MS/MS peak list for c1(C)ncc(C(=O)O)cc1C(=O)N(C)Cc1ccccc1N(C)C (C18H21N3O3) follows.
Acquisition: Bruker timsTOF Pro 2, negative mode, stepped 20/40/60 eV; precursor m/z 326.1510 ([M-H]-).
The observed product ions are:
92.0512 57
106.0641 3
106.0666 3
132.0332 2
149.0724 4
159.0575 2
189.1036 4
225.1421 8
267.1383 25
280.1440 4
282.1615 91
326.1523 100
